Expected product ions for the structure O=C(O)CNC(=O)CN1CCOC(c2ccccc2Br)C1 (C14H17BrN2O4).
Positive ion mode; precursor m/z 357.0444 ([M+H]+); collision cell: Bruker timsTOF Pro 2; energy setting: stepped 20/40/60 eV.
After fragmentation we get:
**large (> 30 %)** 130.0657 [C9H8N+] 144.0813 [C10H10N+] 159.0767 [C6H11N2O3+] 174.0921 [C11H12NO+] 254.0179 [C11H13BrNO+] 357.0451 [C14H18BrN2O4+]
**medium (5–30 %)** 72.0445 [C3H6NO+] 74.0603 [C3H8NO+] 88.0391 [C3H6NO2+] 102.0552 [C4H8NO2+] 104.0623 [C8H8+] 113.0708 [C5H9N2O+] 116.0625 [C9H8+] 209.9914 [C9H9BrN+] 224.0072 [C10H11BrN+]
CCS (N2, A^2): 175.3
